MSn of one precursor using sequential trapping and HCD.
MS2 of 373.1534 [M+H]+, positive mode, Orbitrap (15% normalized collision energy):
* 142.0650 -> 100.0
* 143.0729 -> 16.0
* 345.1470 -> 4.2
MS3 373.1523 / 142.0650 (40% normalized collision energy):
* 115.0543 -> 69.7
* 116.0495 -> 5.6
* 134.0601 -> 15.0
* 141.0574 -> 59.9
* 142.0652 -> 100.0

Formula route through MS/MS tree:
C19H17N8O+, minus C9H9N7O gives C10H8N+
- what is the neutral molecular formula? C19H16N8O
- What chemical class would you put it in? Organoheterocyclic compounds > Quinolines and derivatives
- Proposed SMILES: OCCn1cc(-c2cnc3nnn(Cc4ccc5ncccc5c4)c3n2)cn1
